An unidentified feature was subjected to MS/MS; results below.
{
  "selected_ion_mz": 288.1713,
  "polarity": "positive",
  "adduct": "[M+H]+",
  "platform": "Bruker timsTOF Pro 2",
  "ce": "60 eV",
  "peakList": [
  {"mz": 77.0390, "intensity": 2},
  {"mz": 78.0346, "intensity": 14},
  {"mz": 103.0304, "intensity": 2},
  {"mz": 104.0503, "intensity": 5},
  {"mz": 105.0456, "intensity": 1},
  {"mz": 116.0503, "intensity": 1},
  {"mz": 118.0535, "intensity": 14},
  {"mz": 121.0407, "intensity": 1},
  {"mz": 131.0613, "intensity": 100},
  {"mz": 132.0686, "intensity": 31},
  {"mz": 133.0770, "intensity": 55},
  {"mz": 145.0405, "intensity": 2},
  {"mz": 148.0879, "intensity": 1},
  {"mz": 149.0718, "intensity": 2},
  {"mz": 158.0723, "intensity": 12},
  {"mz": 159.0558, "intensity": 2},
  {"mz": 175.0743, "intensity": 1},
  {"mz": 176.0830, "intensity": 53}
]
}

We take [M+H]+, so the intact neutral weighs 288.1713 - 1.0073 = 287.1640 Da.
Q: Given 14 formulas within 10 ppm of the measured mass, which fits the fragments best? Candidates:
C9H21N9S -0.1 ppm, 41%
C7H23FN7O2P +1.9 ppm, 46%
C16H21N3O2 +2.3 ppm, 100%
C9H18FN9O +7.6 ppm, 43%
Best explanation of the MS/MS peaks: C16H21N3O2 (+2.3 ppm, RDBE 8).
Which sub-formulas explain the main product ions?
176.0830 C9H10N3O+, loss of C7H12O
158.0723 C9H8N3+, loss of C7H14O2
133.0770 C8H9N2+, loss of C8H13NO2
132.0686 C8H8N2+, loss of C8H14NO2
131.0613 C8H7N2+, loss of C8H15NO2
118.0535 C7H6N2+, loss of C9H16NO2
104.0503 C7H6N+, loss of C9H16N2O2
78.0346 C5H4N+, loss of C11H18N2O2
Which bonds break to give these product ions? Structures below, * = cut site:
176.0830 *NC(=O)c1ccn2cc(C)nc2c1
133.0770 *c1ccn2cc(C)nc2c1
132.0686 *c1ccn2cc(C)nc2c1
131.0613 *c1ccn2cc(C)nc2c1
Match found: C16H21N3O2 / Cc1cn2ccc(C(=O)NC3CCC(CO)CC3)cc2n1
